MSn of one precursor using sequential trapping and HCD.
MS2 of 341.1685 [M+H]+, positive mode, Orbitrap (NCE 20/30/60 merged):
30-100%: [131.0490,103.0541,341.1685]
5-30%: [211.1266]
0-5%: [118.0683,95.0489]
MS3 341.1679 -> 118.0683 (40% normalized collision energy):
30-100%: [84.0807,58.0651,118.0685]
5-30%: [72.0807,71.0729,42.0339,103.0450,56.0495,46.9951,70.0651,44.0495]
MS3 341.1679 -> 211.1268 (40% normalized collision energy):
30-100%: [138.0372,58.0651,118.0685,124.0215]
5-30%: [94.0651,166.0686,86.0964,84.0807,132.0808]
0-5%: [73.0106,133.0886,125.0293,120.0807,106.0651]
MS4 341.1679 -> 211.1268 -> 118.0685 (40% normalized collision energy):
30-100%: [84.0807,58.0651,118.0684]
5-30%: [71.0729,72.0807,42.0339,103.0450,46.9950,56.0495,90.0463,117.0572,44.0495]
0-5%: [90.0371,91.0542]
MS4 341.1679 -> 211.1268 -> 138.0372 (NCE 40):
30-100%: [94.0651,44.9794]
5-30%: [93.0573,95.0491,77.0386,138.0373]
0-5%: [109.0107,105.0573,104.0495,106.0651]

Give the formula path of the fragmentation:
C20H25N2OS+ -(C15H13NO)-> C5H12NS+
C20H25N2OS+ -(C9H6O)-> C11H19N2S+ -(C6H7N)-> C5H12NS+
C20H25N2OS+ -(C9H6O)-> C11H19N2S+ -(C4H11N)-> C7H8NS+
Formula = C20H24N2OS
Class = Cinnamic acids and derivatives / Cinnamic acid amides
Smiles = CN(C)CCCSc1ccccc1NC(=O)C=Cc1ccccc1
Name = Cinanserin
